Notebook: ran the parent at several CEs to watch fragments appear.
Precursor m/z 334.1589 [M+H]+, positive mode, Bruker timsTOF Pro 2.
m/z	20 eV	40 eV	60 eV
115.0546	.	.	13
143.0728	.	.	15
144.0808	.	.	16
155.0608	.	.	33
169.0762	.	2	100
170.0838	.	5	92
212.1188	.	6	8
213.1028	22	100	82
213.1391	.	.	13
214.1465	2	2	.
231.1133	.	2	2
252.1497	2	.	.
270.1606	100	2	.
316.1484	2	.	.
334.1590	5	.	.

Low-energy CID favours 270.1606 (C16H20N3O+), whereas high-energy CID favours 169.0762 (C11H9N2+).
Q: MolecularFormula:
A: C17H23N3O2S
Q: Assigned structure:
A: Cc1cc(C)cc(-n2nc(C(=O)NCC(C)S(C)=O)cc2C)c1
